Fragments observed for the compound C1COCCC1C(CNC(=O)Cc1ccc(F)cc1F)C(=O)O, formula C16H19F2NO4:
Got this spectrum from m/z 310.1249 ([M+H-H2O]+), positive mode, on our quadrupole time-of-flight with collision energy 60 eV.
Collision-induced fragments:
#m/z	rel. int.
65.0397	8
67.0549	9
77.0391	20
79.0557	10
91.0557	6
95.0497	100
97.0651	48
127.0371	50
254.0651	11
Collision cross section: 171.4
